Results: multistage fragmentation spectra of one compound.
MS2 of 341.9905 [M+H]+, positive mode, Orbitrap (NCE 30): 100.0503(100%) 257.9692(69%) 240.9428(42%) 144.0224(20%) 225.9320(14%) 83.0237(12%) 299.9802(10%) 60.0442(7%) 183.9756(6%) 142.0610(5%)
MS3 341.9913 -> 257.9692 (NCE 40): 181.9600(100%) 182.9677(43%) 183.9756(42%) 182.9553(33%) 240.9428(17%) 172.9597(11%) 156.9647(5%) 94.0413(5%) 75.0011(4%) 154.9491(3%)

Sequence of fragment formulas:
C12H13BrN3O2S+ -(C4H4O2)-> C8H9BrN3S+
{"formula": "C12H12BrN3O2S", "smiles": "S1C(NC(C)=O)=NN(C(C)=O)C1c1ccc(Br)cc1"}
